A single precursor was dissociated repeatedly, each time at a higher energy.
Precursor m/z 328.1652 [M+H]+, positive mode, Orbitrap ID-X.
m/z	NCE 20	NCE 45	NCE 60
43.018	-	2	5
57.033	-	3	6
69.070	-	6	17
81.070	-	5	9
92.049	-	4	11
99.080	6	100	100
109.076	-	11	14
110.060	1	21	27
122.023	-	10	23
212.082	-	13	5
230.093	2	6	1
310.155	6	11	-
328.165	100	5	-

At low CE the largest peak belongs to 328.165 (C18H22N3O3+); by high CE, 99.080 (C6H11O+) is largest.
Which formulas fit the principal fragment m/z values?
310.155 C18H20N3O2+; 212.082 C12H10N3O+; 122.023 C6H4NO2+; 110.060 C6H8NO+; 109.076 C6H9N2+; 99.080 C6H11O+; 92.049 C6H6N+; 69.070 C5H9+
What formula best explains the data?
C18H21N3O3
SMILES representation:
Cc1cccc(NC(=O)c2ccc(OCC3CCOCC3)nc2)n1
